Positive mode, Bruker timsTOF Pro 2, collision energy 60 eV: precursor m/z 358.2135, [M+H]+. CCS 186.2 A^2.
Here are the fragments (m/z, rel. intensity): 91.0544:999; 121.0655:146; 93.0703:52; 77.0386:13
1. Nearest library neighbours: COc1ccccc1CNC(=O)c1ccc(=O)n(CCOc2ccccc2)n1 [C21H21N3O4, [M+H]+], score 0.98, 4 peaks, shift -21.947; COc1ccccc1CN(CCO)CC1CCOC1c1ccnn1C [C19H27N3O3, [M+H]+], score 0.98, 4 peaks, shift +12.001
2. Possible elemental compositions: C20H27N3O3 (+2.7 ppm), C14H29F2N3O5 (-3.7 ppm), C11H32N7O2PS (-3.8 ppm), C15H27F4N3O2 (+6.4 ppm), C18H26F3N3O (+9.6 ppm); 41 CHNOPSFCl formulas within 10 ppm
3. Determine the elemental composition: C20H27N3O3
4. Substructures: methoxy; urea; benzene ring
5. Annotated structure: CCc1noc(CC)c1CNC(=O)N(Cc1ccccc1OC)C1CC1
